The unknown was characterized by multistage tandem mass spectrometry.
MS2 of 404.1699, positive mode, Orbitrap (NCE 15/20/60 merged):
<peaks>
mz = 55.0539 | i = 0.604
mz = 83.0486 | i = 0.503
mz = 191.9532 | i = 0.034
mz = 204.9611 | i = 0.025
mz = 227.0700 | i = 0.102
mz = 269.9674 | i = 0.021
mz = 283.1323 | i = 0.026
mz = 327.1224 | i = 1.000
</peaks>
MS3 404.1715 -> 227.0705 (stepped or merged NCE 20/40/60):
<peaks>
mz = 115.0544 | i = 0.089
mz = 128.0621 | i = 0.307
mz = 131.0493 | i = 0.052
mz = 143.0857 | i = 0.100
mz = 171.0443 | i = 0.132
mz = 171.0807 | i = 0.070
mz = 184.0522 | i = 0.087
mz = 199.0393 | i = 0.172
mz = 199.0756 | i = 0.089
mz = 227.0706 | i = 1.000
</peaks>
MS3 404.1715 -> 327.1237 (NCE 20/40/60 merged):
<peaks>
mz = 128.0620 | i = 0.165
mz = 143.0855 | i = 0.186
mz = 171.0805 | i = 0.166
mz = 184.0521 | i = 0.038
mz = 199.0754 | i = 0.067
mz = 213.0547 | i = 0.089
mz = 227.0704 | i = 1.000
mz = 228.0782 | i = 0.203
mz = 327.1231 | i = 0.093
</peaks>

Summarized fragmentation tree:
C21H26NO7+ -(C7H15NO4)-> C14H11O3+
C21H26NO7+ -(C2H7NO2)-> C19H19O5+
- Selected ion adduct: [M+NH4]+
- From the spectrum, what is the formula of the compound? C21H22O7
- Class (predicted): Pyranocoumarins
- What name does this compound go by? DL-Praeruptorin A
- SMILES: C(=O)(OC1C(OC(C)=O)c2c(ccc3ccc(=O)oc23)OC1(C)C)C(C)=CC
- Family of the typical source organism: Apiaceae
